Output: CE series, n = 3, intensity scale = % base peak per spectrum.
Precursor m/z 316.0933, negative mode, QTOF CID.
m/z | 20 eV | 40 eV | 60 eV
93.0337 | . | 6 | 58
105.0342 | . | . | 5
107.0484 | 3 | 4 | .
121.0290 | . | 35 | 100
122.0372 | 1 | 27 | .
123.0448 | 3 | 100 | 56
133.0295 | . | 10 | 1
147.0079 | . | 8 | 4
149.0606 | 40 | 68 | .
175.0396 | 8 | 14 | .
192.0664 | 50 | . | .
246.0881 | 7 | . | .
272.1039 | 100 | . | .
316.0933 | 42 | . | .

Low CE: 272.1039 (C14H14N3O3-) most intense. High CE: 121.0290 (C7H5O2-) most intense.
Adduct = [M-H]-
Formula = C15H15N3O5
Smiles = N(C(=O)Cc1ccc2c(c1)OCCO2)c1ccn(CC(=O)O)n1
